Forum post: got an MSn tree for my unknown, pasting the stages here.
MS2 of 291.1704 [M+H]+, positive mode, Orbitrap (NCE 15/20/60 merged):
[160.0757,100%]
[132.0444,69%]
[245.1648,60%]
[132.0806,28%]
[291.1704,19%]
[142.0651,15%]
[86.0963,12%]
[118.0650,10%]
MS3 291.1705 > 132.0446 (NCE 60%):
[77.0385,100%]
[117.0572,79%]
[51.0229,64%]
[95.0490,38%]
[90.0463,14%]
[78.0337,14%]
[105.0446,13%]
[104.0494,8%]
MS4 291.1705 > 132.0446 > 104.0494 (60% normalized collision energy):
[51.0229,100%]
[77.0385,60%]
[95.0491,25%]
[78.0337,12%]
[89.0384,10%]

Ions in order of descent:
C16H23N2O3+ -(C8H17NO2)-> C8H6NO+ -(CO)-> C7H6N+
FORMULA	C16H22N2O3
SMILES	CCC(C)C(NC(=O)N1CCCc2ccccc21)C(=O)O
